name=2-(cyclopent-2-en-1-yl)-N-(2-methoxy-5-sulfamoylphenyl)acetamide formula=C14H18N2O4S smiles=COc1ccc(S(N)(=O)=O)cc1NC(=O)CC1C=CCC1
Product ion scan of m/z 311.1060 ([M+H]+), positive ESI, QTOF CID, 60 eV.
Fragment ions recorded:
* [145.0529,26] C9H7NO+
* [121.0530,26] C7H7NO+
* [120.0449,27] C7H6NO+
* [108.0446,38] C6H6NO+
* [93.0572,35] C6H7N+
* [92.0495,39] C6H6N+
* [90.0343,23] C6H4N+
* [81.0701,44] C6H9+
* [79.0537,39] C6H7+
* [79.0424,24] C5H5N+
* [77.0389,100] C6H5+
* [67.0542,72] C5H7+
CCS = 174.9
